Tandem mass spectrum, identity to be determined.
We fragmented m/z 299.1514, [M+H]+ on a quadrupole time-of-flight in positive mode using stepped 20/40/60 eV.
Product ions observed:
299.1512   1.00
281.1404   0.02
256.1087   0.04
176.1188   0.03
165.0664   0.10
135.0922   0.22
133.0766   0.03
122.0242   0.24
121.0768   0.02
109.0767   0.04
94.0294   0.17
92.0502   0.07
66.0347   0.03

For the [M+H]+ case the neutral comes to 299.1514 - 1.0073 = 298.1441 Da.
Mass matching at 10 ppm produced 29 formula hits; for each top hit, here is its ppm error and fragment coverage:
C13H19FN4O3 0.0 ppm, 100%
C16H18N4O2 +3.8 ppm, 100%
C13H22N4O2S -7.5 ppm, 94%
Coverage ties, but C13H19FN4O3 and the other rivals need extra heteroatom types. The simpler C16H18N4O2 is right (+3.8 ppm; RDBE 10).
Interpreting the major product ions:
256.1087 C14H14N3O2+, loss of C2H5N
165.0664 C8H9N2O2+, loss of C8H10N2
135.0922 C8H11N2+, loss of C8H8N2O2
122.0242 C6H4NO2+, loss of C10H15N3
109.0767 C6H9N2+, loss of C10H10N2O2
94.0294 C5H4NO+, loss of C11H15N3O
92.0502 C6H6N+, loss of C10H13N3O2
Substructure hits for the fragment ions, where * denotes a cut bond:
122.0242 *C(=O)c1cc[nH]c(=O)c1
109.0767 *N(*)c1cc(C)ccn1
94.0294 *c1cc[nH]c(=O)c1
92.0502 *c1cc(C)ccn1
ID: Cc1ccnc(N2CCN(C(=O)c3cc[nH]c(=O)c3)CC2)c1  FORMULA: C16H18N4O2
